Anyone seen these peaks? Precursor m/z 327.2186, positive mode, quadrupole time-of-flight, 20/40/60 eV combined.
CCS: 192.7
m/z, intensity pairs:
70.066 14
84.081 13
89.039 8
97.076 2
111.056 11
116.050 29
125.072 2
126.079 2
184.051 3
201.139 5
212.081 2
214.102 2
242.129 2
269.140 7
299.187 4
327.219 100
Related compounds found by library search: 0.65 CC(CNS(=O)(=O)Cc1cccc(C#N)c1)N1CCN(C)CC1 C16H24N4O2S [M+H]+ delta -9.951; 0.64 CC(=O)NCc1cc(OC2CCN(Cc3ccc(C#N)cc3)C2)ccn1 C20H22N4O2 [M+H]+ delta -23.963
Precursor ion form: [M+H]+
Which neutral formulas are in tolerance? C19H26N4O (+2.0 ppm), C13H28F2N4O3 (-5.0 ppm), C18H30O5 (+6.1 ppm); 20 CHNOPSFCl formulas within 10 ppm
Formula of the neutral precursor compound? C19H26N4O
Unsaturation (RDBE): 9
Connectivity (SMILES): CN(C)C1(c2nc(-c3cccc(CN4CCCCC4)c3)no2)CC1
